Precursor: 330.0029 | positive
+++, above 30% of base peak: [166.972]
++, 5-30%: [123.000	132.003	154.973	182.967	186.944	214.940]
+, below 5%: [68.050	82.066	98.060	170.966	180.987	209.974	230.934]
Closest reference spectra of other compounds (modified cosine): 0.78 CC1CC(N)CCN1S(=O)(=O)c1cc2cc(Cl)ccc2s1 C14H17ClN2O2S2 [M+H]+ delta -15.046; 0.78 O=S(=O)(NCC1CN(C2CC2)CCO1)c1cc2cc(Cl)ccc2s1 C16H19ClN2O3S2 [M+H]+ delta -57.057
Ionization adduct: [M+H]+
Theoretical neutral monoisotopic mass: 328.9947
Molecular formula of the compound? C13H12ClNO3S2
Give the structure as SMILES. O=S(=O)(NC1C2COCC21)c1sc2ccccc2c1Cl
Which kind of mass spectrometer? Bruker timsTOF Pro 2
Energy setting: 40 eV
Collision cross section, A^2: 185.3
